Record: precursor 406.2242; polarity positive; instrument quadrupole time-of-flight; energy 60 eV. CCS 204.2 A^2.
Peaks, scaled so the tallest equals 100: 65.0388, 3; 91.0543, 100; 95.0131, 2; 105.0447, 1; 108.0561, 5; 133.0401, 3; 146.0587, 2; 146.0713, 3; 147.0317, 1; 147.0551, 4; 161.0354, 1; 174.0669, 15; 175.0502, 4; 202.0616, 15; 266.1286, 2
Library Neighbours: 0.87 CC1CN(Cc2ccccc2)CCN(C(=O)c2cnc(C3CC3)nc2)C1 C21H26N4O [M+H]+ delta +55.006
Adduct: [M+H]+
Neutral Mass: 405.2165
Formula: C23H27N5O2
Precursor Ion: C23H28N5O2+
Diagnostic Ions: 91.0543 = benzyl/tropylium
Smiles: Cn1cc(-n2cc(C(=O)NCC3CCCCN3Cc3ccccc3)ccc2=O)cn1
Name: N-[(1-benzylpiperidin-2-yl)methyl]-1-(1-methyl-1H-pyrazol-4-yl)-6-oxo-1,6-dihydropyridine-3-carboxamide
